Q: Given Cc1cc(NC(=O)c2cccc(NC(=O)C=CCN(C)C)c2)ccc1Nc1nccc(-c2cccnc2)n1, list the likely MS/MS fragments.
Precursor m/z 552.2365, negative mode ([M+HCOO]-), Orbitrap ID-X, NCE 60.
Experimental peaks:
strong, > 30 %: m/z 302.104 [C17H12N5O-], 395.161 [C23H19N6O-]
medium, 5–30 %: m/z 92.051 [C6H6N-], 198.067, 275.117, 291.124, 368.150 [C22H18N5O-]
weak, ≤ 5 %: m/z 110.061 [C6H8NO-], 172.052, 259.098, 275.091, 394.154
